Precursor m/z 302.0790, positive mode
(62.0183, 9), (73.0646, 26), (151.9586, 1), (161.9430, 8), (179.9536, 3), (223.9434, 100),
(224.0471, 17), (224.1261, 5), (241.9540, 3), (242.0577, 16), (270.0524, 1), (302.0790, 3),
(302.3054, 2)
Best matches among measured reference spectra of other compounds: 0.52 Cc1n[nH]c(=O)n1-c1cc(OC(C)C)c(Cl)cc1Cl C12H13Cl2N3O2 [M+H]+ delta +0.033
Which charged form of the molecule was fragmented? [M+H]+
Identify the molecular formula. C13H16ClNO5
MS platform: Orbitrap ID-X
Collision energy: 15% (normalized)
